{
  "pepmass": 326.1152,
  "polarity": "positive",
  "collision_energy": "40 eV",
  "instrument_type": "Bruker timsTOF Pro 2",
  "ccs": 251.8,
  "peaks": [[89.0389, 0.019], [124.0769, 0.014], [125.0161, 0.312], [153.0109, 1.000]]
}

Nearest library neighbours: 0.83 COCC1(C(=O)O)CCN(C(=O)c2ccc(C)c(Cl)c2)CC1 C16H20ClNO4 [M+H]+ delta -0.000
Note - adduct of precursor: [M+H]+
Monoisotopic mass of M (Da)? 325.1081
Composition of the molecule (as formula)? C16H20ClNO4
Proposed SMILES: Clc1ccc(C(=O)N2CCCC(COC)(C(=O)O)C2)c(C)c1
